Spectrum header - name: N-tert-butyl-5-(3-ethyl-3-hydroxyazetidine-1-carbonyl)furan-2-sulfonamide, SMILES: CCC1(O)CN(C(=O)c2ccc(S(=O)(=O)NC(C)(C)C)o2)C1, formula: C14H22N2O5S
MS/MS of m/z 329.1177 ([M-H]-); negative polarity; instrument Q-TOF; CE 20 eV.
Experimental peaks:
mz,intensity,formula
329.117,100,C14H21N2O5S-
136.043,64,C4H10NO2S-
192.066,26,C10H10NO3-
301.126,17,
244.064,16,C10H14NO4S-
202.055,10,C8H12NO3S-
208.085,9,
95.015,5,C5H3O2-
190.071,2,
138.092,2,C8H12NO-
